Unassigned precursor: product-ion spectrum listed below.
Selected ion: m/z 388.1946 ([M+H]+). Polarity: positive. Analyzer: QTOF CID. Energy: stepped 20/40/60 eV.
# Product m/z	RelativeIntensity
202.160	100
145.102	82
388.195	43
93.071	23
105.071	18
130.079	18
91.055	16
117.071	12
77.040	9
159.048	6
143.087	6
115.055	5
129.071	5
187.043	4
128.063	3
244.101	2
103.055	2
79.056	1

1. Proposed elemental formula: C22H29NO3S
2. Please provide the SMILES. Cc1ccccc1C1CC(N(C(=O)C2CC23CCS(=O)(=O)CC3)C2CC2)C1
3. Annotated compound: N-cyclopropyl-N-[3-(2-methylphenyl)cyclobutyl]-6,6-dioxo-6lambda6-thiaspiro[2.5]octane-1-carboxamide
